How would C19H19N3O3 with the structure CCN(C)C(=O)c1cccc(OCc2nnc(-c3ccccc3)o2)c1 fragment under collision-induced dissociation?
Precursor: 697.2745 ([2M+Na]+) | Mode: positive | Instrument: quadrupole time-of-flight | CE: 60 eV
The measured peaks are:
81.0349[5]
82.0359[3]
111.0946[4]
121.0784[5]
149.0621[4]
193.0008[4]
360.1328[100]
CCS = 253.1
